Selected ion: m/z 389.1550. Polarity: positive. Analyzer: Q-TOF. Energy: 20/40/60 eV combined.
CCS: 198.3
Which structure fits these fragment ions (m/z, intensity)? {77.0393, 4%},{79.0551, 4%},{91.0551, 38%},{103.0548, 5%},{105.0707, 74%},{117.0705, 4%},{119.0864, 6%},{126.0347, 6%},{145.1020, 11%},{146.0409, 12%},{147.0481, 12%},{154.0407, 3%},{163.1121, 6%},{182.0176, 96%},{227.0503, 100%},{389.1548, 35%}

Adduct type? [M+H]+. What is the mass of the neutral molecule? 388.1466. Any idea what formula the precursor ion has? C20H23ClFN4O+. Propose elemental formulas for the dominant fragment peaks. 227.0503 C9H9ClFN4+; 163.1121 C11H15O+. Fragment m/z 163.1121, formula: C11H15O+. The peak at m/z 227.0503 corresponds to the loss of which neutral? C11H14O. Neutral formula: C20H22ClFN4O. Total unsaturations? 11. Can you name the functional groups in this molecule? alcohol; secondary amine; benzene ring; aryl fluoride; aryl chloride. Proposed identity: 3-({[1-(3-chloro-4-fluorophenyl)-1H-1,2,3-triazol-4-yl]methyl}amino)-2,2-dimethyl-3-phenylpropan-1-ol. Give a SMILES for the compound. C(O)C(C)(C)C(NCc1cn(-c2ccc(F)c(Cl)c2)nn1)c1ccccc1.
